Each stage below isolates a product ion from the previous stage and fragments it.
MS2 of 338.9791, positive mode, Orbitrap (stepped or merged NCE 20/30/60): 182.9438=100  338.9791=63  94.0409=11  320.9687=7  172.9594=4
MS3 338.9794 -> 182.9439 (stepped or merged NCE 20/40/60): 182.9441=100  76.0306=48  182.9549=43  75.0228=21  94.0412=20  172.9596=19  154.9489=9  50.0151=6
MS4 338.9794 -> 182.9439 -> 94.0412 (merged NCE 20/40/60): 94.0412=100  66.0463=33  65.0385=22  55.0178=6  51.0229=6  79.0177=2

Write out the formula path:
C13H12BrN2O2S+ -(C6H8N2OS)-> C7H4BrO+
Question: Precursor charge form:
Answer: [M+H]+
Question: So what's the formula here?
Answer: C13H11BrN2O2S
Question: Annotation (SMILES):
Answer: C1Cc2nc(NC(=O)c3ccccc3Br)sc2CO1
